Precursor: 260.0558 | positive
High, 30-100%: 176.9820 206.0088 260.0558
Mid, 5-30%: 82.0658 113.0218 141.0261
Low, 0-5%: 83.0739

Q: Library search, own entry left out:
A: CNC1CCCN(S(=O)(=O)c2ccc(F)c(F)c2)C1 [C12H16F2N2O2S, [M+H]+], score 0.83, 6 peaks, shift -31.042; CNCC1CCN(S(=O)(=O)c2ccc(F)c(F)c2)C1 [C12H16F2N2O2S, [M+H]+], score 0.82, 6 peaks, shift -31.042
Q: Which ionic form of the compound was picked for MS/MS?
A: [M+H-NH3]+
Q: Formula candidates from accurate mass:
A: C11H14F2N2O2S (+2.4 ppm), C6H15ClF2N6S (+5.5 ppm), C13H15ClF2O2 (+8.0 ppm), C12H13N4O2P (-9.2 ppm); 39 CHNOPSFCl formulas within 10 ppm
Q: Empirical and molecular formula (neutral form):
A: C11H14F2N2O2S
Q: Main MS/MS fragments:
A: 206.0088 C7H6F2NO2S+, 176.9820 C6H3F2O2S+, 82.0658 C5H8N+
Q: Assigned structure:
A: NC1CCCN(S(=O)(=O)c2ccc(F)c(F)c2)C1
Q: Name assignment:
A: 1-(3,4-difluorobenzenesulfonyl)piperidin-3-amine
Q: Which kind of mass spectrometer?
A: Bruker timsTOF Pro 2
Q: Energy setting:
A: 20 eV
Q: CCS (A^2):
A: 146.7
